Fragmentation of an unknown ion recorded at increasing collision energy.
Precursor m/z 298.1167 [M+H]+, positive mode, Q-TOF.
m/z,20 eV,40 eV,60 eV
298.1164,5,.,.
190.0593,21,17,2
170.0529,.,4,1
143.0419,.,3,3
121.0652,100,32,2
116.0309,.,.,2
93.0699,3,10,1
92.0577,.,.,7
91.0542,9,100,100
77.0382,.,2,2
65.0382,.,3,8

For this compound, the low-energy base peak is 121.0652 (C8H9O+) and the high-energy base peak is 91.0542 (C7H7+).
Peak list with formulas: 190.0593 C7H7F3N3+; 121.0652 C8H9O+; 91.0542 C7H7+
Candidate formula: C14H14F3N3O
Canonical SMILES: COc1ccccc1CNc1nc(C)cc(C(F)(F)F)n1
